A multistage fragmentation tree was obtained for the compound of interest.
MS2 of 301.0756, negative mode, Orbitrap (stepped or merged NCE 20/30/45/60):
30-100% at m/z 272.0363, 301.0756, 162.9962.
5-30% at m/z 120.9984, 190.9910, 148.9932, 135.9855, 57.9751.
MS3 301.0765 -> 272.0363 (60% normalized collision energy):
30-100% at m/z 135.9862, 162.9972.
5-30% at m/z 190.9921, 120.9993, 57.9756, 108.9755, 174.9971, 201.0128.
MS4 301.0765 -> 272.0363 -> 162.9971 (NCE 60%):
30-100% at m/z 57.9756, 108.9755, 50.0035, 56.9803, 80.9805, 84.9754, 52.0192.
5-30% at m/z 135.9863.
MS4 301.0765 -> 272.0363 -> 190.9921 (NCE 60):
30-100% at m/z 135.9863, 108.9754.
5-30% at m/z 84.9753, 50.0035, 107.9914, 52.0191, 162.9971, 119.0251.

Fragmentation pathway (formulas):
C14H13N4O2S- -(C2H5)-> C12H8N4O2S- -(C5H5N2O)-> C7H3N2OS-
C14H13N4O2S- -(C2H5)-> C12H8N4O2S- -(C4H5N2)-> C8H3N2O2S-
adduct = [M-H]-
formula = C14H14N4O2S
smiles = CCOc1ccc2nc(NC(=O)c3ccnn3C)sc2c1
